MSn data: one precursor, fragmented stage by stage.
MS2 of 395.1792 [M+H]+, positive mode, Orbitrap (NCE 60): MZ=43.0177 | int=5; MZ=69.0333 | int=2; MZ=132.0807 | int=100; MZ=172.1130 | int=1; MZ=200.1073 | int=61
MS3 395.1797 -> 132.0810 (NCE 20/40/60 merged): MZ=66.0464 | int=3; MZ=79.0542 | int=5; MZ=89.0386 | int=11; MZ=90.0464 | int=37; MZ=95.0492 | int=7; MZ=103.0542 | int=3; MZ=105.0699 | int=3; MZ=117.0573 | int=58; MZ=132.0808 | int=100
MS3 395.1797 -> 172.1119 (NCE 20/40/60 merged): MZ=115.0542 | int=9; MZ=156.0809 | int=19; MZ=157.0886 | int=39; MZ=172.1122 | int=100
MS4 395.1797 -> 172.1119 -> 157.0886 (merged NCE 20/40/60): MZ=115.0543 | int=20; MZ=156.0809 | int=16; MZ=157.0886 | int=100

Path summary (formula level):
C23H27N2O2S+ -(C14H17NO2S)-> C9H10N+
C23H27N2O2S+ -(C11H13NO2S)-> C12H14N+ -(CH3)-> C11H11N+
Anyone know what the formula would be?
C23H26N2O2S
Structure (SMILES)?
CCc1ccc(-c2nc(CSCC(=O)NCCc3ccccc3)c(C)o2)cc1
Name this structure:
iCRT3
